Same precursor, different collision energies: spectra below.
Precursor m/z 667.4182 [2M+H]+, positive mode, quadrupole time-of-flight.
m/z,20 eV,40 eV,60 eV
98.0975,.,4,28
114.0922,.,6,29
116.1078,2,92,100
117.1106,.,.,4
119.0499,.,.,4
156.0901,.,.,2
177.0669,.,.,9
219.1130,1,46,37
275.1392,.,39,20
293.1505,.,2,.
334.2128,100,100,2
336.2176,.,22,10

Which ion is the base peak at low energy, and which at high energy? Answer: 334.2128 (C18H28N3O3+) and 116.1078 (C6H14NO+), respectively.
- Suggest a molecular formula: C18H27N3O3
- Compound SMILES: CC(C)NC(=O)c1cccc(CNC(=O)N2CC(C)OC(C)C2)c1
